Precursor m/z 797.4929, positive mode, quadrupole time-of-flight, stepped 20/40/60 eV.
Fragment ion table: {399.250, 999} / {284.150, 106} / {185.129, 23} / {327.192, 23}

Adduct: [2M+H]+
Formula: C21H30N6O2
Fragments: 399.250 C21H31N6O2+, 284.150 C15H18N5O+
Groups: tertiary amine; urea; benzene ring; morpholine
Smiles: CC1(C)COCCN1CCNC(=O)N1CCn2c(Cc3ccccc3)nnc2C1
